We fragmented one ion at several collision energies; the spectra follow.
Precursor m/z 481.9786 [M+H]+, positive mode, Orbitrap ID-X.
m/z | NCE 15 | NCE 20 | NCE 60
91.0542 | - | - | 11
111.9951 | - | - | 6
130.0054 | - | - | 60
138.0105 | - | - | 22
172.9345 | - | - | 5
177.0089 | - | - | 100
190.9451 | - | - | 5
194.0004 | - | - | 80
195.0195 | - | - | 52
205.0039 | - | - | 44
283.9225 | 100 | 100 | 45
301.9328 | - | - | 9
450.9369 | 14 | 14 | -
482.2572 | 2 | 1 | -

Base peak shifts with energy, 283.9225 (C9H4BrClN3O+) first, then 177.0089 (C8H4ClN3+) at the top of the ramp.
FRAGMENTS: 450.9369 C17H10BrCl2N4O2+; 283.9225 C9H4BrClN3O+; 194.0004 C9H5ClNO2+; 177.0089 C8H4ClN3+; 138.0105 C7H5ClN+; 91.0542 C7H7+
FORMULA: C18H14BrCl2N5O2
SMILES: CNC(=O)c1cc(Cl)cc(C)c1NC(=O)c1cc(Br)nn1-c1ncccc1Cl
NAME: Chlorantraniliprole
